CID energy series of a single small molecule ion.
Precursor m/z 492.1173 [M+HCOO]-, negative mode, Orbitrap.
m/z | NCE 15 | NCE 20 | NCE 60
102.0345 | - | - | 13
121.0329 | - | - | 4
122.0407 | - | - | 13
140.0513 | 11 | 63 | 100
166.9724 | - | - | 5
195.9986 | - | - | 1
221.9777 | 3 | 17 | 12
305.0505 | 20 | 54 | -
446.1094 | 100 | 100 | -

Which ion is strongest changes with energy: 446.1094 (C22H22ClFN3O2S-) at the low end, 140.0513 (C7H7FNO-) at the high end.
Annotate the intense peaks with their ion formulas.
446.1094 C22H22ClFN3O2S-, 140.0513 C7H7FNO-, 122.0407 C7H5FN-, 102.0345 C7H4N-
Provide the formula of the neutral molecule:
C22H23ClFN3O2S
Report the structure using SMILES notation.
CC(C)(C)c1nc(-c2cccc(Cl)c2)c(CNC(=O)Nc2ccc(CO)c(F)c2)s1
